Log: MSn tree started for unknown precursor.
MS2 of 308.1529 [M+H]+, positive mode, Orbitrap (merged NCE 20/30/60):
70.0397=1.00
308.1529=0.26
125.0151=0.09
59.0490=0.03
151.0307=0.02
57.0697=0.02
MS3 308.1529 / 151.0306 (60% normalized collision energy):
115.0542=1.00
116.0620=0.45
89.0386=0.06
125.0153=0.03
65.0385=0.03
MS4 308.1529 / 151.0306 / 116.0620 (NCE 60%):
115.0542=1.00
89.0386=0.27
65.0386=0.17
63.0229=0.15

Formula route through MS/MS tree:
C16H23ClN3O+, minus C7H15N3O gives C9H8Cl+, minus Cl gives C9H8+
FORMULA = C16H22ClN3O
CLASS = Phenylbutylamines
NAME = Tebuconazole
SMILES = CC(C)(C)C(O)(CCc1ccc(Cl)cc1)Cn1cncn1
